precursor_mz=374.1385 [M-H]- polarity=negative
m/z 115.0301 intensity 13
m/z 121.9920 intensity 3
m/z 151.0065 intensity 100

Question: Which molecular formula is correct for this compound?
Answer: C18H22ClN5O2
Question: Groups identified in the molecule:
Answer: amide, lactam, tertiary amine, benzene ring, piperidine, pyrazole, aryl chloride
Question: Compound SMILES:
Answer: O=C(NC1CCN(C2CCN(C)C2=O)CC1)c1n[nH]c2ccc(Cl)cc12
Question: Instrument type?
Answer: Bruker timsTOF Pro 2
Question: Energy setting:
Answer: 60 eV
Question: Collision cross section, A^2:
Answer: 203.3
